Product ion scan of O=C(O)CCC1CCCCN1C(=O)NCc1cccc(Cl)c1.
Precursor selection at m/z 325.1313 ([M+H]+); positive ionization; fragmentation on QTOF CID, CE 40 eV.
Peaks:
30-100%: [140.1073 [C8H14NO+]]
5-30%: [158.1180 [C8H16NO2+], 125.0156 [C7H6Cl+], 122.0968 [C8H12N+]]
0-5%: [123.0804 [C8H11O+], 95.0858 [C7H11+], 81.0701 [C6H9+]]
CCS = 177.7
